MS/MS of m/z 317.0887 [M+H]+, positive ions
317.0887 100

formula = C15H16N4S2
rdbe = 10
instrument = Orbitrap ID-X
collision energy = NCE 20%
